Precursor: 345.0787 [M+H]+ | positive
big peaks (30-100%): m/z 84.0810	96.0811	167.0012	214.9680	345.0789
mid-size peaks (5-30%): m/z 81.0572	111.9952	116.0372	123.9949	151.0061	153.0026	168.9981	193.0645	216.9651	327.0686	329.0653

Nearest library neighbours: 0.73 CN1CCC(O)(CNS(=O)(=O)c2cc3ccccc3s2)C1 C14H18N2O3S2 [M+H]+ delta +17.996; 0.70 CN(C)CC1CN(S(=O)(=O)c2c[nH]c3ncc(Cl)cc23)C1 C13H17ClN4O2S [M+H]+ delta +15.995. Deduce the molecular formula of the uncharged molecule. C13H17ClN4O3S. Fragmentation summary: 214.9680 C7H4ClN2O2S+; 96.0811 C6H10N+; 84.0810 C5H10N+. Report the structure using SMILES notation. CN1CCC(O)(CNS(=O)(=O)c2c[nH]c3ncc(Cl)cc23)C1. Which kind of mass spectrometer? Bruker timsTOF Pro 2. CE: 20/40/60 eV combined. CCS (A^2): 182.0.
